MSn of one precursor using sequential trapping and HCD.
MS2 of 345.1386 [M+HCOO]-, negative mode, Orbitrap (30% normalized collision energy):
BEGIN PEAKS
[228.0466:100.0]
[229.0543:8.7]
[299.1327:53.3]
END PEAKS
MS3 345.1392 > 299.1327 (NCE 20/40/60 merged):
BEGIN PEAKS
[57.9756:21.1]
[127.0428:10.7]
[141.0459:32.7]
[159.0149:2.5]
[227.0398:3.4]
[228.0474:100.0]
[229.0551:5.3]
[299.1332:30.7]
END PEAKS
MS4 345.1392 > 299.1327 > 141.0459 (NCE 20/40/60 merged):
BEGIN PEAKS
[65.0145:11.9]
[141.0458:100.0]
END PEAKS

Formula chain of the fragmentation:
C17H21N4O2S- -(CH2O2)-> C16H19N4S-
formula: C16H20N4S
smiles: c1(-c2c[nH]c3ccccc23)nnc(SCCC(C)C)n1C
